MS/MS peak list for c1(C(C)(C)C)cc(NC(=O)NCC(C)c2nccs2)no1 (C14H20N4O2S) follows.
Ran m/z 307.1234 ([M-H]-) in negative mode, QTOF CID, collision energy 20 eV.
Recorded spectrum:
124.0749/37
139.0878/999
182.0939/516
307.1221/121
Collision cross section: 195.8
